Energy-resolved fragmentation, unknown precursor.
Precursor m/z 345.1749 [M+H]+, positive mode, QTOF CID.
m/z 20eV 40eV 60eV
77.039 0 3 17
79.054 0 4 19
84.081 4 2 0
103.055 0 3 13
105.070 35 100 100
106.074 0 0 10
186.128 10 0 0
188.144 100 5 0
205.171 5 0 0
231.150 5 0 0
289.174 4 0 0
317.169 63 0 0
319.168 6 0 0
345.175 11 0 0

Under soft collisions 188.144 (C13H18N+) leads; under hard collisions 105.070 (C8H9+) leads.
Formula	C18H24N4OS
Smiles	c1(CC)nnsc1C(=O)NC1CCN(Cc2cccc(C)c2)CC1
